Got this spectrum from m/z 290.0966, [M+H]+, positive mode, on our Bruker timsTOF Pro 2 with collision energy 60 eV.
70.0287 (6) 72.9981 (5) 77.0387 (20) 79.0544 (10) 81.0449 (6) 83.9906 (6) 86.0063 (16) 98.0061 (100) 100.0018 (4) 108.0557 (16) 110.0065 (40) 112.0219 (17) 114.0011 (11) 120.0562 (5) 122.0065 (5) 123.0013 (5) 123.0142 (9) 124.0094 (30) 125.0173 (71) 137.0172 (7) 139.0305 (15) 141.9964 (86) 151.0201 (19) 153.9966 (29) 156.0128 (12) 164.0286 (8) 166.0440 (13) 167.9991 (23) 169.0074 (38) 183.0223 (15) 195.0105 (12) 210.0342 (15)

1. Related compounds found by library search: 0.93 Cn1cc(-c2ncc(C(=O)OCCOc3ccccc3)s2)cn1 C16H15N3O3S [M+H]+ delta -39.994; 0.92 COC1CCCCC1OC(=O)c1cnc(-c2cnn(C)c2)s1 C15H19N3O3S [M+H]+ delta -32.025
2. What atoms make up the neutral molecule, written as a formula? C14H15N3O2S
3. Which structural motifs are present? ester; pyrazole; thiazole
4. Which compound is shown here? [1,1'-bi(cyclopropane)]-1-yl 2-(1-methyl-1H-pyrazol-4-yl)-1,3-thiazole-5-carboxylate
5. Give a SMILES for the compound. Cn1cc(-c2ncc(C(=O)OC3(C4CC4)CC3)s2)cn1
